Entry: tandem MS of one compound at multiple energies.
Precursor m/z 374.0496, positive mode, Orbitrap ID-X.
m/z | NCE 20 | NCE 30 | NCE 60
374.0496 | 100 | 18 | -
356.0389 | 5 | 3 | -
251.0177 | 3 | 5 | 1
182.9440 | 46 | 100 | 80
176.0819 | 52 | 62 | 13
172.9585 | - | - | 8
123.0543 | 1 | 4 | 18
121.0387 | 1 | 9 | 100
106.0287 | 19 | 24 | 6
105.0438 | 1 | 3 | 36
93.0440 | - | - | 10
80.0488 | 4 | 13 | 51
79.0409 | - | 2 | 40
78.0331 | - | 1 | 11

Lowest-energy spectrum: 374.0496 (C17H17BrN3O2+) on top. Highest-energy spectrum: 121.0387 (C6H5N2O+) on top.
1. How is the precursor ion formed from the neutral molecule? [M+H]+
2. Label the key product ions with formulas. 182.9440 C7H4BrO+; 176.0819 C9H10N3O+; 123.0543 C6H7N2O+; 121.0387 C6H5N2O+; 106.0287 C6H4NO+; 105.0438 C6H5N2+; 93.0440 C5H5N2+; 80.0488 C5H6N+
3. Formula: C17H16BrN3O2
4. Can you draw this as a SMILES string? c1cc(C(=O)N2N=C(CC)CC2(O)c2ccc(Br)cc2)ccn1
